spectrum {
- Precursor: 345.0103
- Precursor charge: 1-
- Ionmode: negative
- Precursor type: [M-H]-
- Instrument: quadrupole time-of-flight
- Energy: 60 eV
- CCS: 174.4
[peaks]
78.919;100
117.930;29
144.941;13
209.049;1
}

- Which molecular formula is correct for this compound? C13H11BrN6O
- Fragment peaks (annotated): 144.941 C3H2BrN2-, 78.919 Br-
- Any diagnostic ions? 78.919 = bromide
- What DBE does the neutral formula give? 11
- Which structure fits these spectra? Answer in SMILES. n1ncn(C)c1-c1cccc(NC(=O)c2[nH]ncc2Br)c1
